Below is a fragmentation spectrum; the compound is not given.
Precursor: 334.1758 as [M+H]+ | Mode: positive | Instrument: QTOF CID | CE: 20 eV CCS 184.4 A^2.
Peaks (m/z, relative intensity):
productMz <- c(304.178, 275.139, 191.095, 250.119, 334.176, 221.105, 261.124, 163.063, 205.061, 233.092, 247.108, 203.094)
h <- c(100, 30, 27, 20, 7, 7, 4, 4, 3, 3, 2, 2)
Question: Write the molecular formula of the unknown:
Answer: C17H23N3O4
Question: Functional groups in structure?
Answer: amide, benzene ring
Question: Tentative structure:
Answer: n1onc(NC(=O)CC(C)C)c1-c1ccc(OCC)c(OCC)c1
